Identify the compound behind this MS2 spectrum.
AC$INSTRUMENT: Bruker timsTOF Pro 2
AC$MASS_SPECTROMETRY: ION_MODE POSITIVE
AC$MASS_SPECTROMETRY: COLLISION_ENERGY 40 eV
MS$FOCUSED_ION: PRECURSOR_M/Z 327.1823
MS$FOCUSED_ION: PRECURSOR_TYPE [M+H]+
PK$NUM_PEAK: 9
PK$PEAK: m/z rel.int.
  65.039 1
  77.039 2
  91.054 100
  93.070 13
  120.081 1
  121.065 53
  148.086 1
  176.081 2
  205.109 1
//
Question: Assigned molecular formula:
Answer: C18H22N4O2
Question: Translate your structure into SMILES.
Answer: n1nc(C(=O)N(C)Cc2ccccc2OC)ccc1N1CCCC1
